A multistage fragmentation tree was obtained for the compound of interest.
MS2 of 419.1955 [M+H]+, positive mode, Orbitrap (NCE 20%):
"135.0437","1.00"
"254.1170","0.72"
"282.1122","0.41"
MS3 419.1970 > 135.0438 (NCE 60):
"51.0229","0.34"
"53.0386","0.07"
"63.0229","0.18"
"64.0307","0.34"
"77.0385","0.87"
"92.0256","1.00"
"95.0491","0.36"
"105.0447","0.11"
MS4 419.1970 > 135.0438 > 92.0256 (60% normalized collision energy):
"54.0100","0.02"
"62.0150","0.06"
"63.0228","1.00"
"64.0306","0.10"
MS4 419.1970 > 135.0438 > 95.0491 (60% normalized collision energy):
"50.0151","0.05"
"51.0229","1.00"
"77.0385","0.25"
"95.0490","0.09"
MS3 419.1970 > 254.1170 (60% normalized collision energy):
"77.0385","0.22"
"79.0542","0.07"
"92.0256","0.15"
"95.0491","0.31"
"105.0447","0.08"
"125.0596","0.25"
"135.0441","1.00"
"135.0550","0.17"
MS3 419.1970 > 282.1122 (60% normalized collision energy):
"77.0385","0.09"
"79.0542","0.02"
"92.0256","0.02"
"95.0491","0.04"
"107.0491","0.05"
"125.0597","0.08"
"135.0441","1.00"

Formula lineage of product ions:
C25H27N2O4+ -(C17H20N2O2)-> C8H7O2+ -(C2H3O)-> C6H4O+
C25H27N2O4+ -(C17H20N2O2)-> C8H7O2+ -(C2O)-> C6H7O+
C25H27N2O4+ -(C9H11NO2)-> C16H16NO2+
C25H27N2O4+ -(C8H11NO)-> C17H16NO3+
- Suggest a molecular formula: C25H26N2O4
- Molecular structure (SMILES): CCOc1ccc(NC(=O)C(Cc2ccccc2)NC(=O)c2ccc(OC)cc2)cc1
